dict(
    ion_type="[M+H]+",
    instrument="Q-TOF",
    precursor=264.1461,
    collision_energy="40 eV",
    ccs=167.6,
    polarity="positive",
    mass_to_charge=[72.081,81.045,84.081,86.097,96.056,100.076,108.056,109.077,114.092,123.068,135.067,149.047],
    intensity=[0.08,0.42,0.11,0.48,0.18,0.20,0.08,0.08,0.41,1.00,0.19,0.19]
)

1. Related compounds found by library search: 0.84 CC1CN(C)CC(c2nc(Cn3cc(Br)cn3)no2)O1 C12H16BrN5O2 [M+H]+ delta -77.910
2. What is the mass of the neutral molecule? 263.1382
3. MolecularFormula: C12H17N5O2
4. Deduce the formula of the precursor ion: C12H18N5O2+
5. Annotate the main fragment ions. 123.068 C5H7N4+, 86.097 C5H12N+, 81.045 C4H5N2+
6. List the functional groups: tertiary amine, morpholine, pyrazole
7. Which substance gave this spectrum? (2R,6R)-2,4-dimethyl-6-{3-[(1H-pyrazol-1-yl)methyl]-1,2,4-oxadiazol-5-yl}morpholine
8. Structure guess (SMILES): CC1CN(C)CC(c2nc(Cn3cccn3)no2)O1
